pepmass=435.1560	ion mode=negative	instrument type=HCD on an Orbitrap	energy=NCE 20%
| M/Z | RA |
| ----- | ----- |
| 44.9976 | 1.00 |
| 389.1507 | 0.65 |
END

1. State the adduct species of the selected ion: [M+HCOO]-
2. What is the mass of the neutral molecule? 390.1580
3. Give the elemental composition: C23H22N2O4
4. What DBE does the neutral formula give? 14
5. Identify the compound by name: 10-ETHYL-N-[1-(2-FURYL)-2-PROPANYL]-11-OXO-10,11-DIHYDRODIBENZO[B,F][1,4]OXAZEPINE-8-CARBOXAMIDE
6. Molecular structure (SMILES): CCN1C(=O)c2ccccc2Oc2ccc(C(=O)NC(C)Cc3ccco3)cc21
